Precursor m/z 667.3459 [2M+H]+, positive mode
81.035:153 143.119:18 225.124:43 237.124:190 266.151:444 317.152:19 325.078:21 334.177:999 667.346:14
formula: C17H23N3O4
precursor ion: C34H47N6O8+
fragments: 334.177 C17H24N3O4+; 266.151 C13H20N3O3+; 237.124 C12H17N2O3+; 225.124 C11H17N2O3+; 81.035 C5H5O+
smiles: c1coc(CN2CC(C(=O)N3CC(C(N)=O)CCC3C)CC2=O)c1
instrument: Bruker timsTOF Pro 2
collision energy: stepped 20/40/60 eV
ccs: 249.5
